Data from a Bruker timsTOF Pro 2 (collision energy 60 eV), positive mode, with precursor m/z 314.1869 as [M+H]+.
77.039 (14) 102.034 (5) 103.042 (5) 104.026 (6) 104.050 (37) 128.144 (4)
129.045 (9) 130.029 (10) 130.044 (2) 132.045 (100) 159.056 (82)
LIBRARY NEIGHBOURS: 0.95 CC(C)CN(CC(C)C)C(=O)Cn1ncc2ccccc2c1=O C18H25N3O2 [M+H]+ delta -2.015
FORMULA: C18H23N3O2
SMILES: CCC1CCCN(C(=O)Cn2ncc3ccccc3c2=O)CC1
